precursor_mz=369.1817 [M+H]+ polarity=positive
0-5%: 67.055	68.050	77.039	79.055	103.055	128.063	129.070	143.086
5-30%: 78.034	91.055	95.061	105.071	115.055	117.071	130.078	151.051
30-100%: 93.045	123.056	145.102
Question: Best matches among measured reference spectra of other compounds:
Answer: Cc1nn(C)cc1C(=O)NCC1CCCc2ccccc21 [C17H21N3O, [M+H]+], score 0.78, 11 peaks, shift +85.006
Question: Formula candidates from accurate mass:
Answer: C24H23F3 (-2.1 ppm), C21H24N2O4 (+2.2 ppm), C20H27F2O2P (+7.5 ppm), C8H24ClF3N10O (-8.4 ppm); 67 CHNOPSFCl formulas within 10 ppm
Question: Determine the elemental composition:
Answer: C21H24N2O4
Question: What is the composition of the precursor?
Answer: C21H25N2O4+
Question: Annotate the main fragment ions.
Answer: 151.051 C7H7N2O2+, 145.102 C11H13+, 123.056 C6H7N2O+, 117.071 C9H9+, 105.071 C8H9+, 95.061 C5H7N2+, 93.045 C5H5N2+, 78.034 C5H4N+
Question: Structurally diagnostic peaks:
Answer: 91.055 = benzyl/tropylium
Question: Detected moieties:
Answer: ester, amide, benzene ring, pyridine
Question: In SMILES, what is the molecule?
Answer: C1CCc2cc(CC(=O)Nc3cccn(CC(=O)OCC)c3=O)ccc2C1
Question: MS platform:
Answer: Bruker timsTOF Pro 2
Question: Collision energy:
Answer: 60 eV
Question: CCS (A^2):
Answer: 196.3
